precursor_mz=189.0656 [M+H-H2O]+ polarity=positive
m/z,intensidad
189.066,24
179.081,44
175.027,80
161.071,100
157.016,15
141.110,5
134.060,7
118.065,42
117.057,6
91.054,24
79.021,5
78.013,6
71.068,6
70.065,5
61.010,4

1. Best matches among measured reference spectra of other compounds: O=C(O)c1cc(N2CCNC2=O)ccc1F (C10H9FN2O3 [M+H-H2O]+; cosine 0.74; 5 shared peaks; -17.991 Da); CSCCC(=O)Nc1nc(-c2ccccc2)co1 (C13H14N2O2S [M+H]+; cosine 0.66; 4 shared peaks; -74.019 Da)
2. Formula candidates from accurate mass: C8H12F2N2S (-0.2 ppm), C10H10N2O3 (-1.2 ppm), C5H11ClN6O (+2.9 ppm)
3. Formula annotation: C10H10N2O3
4. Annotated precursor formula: C10H9N2O2+
5. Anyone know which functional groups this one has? carboxylic acid, urea, benzene ring
6. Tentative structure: O=C(O)c1cccc(N2CCNC2=O)c1
7. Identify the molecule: 3-(2-oxoimidazolidin-1-yl)benzoic acid
8. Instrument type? Orbitrap ID-X
9. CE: NCE 30
